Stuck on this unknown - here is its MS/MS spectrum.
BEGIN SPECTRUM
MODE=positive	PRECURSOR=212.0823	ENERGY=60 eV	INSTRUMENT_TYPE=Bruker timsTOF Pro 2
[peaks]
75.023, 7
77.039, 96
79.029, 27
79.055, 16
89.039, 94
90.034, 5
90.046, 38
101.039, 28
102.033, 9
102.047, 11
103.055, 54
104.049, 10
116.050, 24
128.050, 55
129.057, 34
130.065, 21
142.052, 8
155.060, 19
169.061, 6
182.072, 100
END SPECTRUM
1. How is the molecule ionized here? [M+H-CH3OH]+
2. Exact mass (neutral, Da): 243.1008
3. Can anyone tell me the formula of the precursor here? C12H10N3O+
4. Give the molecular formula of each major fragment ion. 182.072 C11H8N3+; 103.055 C8H7+; 90.046 C7H6+; 89.039 C7H5+; 77.039 C6H5+
5. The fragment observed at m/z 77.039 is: C6H5+
6. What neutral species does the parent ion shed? CH2O (formaldehyde) to 182.072
7. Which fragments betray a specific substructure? 77.039 = phenyl
8. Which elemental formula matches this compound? C13H13N3O2
9. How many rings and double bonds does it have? 9
10. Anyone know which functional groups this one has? amide, methoxy, benzene ring
11. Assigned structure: c1ccccc1C(OC)C(=O)Nc1cnccn1
